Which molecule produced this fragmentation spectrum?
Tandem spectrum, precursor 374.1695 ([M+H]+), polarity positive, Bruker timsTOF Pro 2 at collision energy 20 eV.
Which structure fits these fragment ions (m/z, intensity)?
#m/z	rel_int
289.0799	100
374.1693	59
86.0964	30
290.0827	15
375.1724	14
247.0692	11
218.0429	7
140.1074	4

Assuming [M+H]+, subtracting the adduct gives 374.1695 - 1.0073 = 373.1622 Da for the neutral.
74 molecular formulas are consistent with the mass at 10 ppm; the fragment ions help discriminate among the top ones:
C12H28N3O8P +2.2 ppm, 84%
C11H27N5O7S -2.4 ppm, 84%
C17H22F3N3O3 +2.4 ppm, 84%
C15H19N9O3 +3.0 ppm, 84%
C19H23N3O5 -4.1 ppm, 84%
Equal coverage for C17H22F3N3O3 and C15H19N9O3 in the MS/MS; the formula we report is C17H22F3N3O3 (+2.4 ppm, RDBE 7).
Proposed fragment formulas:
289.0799 C12H12F3N2O3+, loss of piperidine (C5H11N)
247.0692 C10H10F3N2O2+, loss of C7H13NO
218.0429 C9H7F3NO2+, loss of C8H16N2O
140.1074 C8H14NO+, loss of C9H9F3N2O2
86.0964 C5H12N+, loss of C12H11F3N2O3
Observed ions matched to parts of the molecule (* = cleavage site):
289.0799 *C(=O)CCNC(=O)c1cccnc1OC(C)C(F)(F)F
247.0692 *CNC(=O)c1cccnc1OC(C)C(F)(F)F
218.0429 *C(=O)c1cccnc1OC(C)C(F)(F)F
140.1074 *CCC(=O)N1CCCCC1
Best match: N-[3-oxo-3-(piperidin-1-yl)propyl]-2-[(1,1,1-trifluoropropan-2-yl)oxy]pyridine-3-carboxamide (C17H22F3N3O3), SMILES CC(Oc1ncccc1C(=O)NCCC(=O)N1CCCCC1)C(F)(F)F
